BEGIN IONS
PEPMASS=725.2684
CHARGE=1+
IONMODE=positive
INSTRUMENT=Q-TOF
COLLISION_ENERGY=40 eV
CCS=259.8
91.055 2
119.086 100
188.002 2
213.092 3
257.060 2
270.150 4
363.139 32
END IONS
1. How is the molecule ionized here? [2M+H]+
2. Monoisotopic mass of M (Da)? 362.1300
3. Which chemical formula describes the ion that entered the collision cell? C36H45N4O8S2+
4. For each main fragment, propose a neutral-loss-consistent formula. 270.150 C17H20NO2+, 119.086 C9H11+
5. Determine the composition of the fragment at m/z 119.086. C9H11+
6. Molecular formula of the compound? C18H22N2O4S
7. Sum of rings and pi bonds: 9
8. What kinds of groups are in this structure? amide; sulfonamide; benzene ring; furan
9. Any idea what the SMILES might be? CCc1ccc(CN(C(=O)c2coc(S(=O)(=O)NC)c2)C2CC2)cc1
